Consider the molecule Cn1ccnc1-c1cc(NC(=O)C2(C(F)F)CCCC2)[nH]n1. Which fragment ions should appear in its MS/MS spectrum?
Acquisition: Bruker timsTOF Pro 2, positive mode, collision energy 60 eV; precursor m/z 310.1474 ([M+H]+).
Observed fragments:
77.0392	26
78.0357	8
79.0547	38
81.0452	7
82.0530	9
93.0455	14
95.0609	14
99.0609	25
106.0532	13
107.0608	85
119.0605	79
120.0597	41
134.0717	100
163.0859	11
174.0781	15
190.0727	77
CCS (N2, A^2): 174.4
